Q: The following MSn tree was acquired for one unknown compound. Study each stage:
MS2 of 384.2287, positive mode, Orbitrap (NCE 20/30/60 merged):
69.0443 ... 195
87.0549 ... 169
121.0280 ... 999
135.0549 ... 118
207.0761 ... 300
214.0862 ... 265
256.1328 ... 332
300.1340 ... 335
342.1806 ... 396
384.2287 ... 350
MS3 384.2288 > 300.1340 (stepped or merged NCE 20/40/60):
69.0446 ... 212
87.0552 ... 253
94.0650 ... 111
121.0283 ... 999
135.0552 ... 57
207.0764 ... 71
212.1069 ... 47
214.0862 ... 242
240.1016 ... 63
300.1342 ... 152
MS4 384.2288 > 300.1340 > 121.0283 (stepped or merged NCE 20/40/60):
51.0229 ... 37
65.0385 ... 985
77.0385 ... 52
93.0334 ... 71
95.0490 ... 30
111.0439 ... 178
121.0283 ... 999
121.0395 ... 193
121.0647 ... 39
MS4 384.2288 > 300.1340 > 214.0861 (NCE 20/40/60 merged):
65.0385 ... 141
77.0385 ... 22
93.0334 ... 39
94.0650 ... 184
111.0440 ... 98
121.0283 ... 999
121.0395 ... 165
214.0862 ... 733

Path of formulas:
C22H30N3O3+ -(C6H12)-> C16H18N3O3+ -(C9H13N3O)-> C7H5O2+
1. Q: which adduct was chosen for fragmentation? [M+H]+
2. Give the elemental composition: C22H29N3O3
3. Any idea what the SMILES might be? CC(Oc1ccc(C(=O)Nc2c(C(C)C)cccc2C(C)C)cc1)C(=O)NN
